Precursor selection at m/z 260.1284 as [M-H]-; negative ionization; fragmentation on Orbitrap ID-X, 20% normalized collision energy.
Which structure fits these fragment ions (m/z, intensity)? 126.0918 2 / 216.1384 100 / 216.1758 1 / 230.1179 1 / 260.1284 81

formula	C15H19NO3
fragments	216.1384 C14H18NO-
smiles	O=C(CCC1CCC1)NCc1ccc(C(=O)O)cc1
